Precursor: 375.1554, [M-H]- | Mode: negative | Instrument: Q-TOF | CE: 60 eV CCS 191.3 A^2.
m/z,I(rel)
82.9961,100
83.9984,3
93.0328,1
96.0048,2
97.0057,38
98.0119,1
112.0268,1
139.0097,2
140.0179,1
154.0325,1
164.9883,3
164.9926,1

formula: C20H25FN2O2S
name: N-[1-(4-fluorophenyl)-3,3-dimethylbutyl]-2-[N-methyl-1-(thiophen-2-yl)formamido]acetamide
smiles: CN(CC(=O)NC(CC(C)(C)C)c1ccc(F)cc1)C(=O)c1cccs1
